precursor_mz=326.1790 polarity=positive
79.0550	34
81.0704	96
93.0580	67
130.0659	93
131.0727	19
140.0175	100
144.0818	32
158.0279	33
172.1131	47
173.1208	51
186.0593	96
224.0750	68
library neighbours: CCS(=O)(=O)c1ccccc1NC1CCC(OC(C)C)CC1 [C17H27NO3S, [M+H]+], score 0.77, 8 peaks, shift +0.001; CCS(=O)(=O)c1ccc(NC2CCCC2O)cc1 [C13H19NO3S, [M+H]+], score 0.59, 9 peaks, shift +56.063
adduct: [M+H]+
neutral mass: 325.1712
formula: C17H27NO3S
smiles: CCS(=O)(=O)c1ccc(NC2CCC(OC(C)C)CC2)cc1
instrument: Bruker timsTOF Pro 2
collision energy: 40 eV
ccs: 183.6
